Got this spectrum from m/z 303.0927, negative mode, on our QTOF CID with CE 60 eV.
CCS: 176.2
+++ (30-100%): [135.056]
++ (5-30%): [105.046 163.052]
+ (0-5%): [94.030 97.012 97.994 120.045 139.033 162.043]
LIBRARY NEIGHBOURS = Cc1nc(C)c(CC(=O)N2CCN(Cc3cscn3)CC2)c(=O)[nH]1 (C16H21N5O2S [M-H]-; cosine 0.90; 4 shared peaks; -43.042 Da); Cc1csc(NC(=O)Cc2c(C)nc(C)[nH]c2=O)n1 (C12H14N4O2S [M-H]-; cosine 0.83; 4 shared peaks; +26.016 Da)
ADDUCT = [M-H]-
FORMULA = C14H16N4O2S
FRAGMENTS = 163.052 C8H7N2O2-; 135.056 C7H7N2O-; 105.046 C6H5N2-
RDBE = 9
SMILES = C1(c2csc(NC(=O)Cc3c(C)nc(C)[nH]c3=O)n2)CC1
NAME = N-(4-cyclopropyl-1,3-thiazol-2-yl)-2-(2,4-dimethyl-6-oxo-1,6-dihydropyrimidin-5-yl)acetamide
